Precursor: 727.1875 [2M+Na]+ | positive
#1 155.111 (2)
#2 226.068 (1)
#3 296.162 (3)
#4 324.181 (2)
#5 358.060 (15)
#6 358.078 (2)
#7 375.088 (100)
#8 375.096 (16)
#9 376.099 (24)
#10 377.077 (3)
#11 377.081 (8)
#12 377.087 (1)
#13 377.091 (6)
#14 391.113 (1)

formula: C18H16N4O2S
precursor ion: C36H32N8NaO4S2+
instrument: Bruker timsTOF Pro 2
collision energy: 20/40/60 eV combined
ccs: 259.5
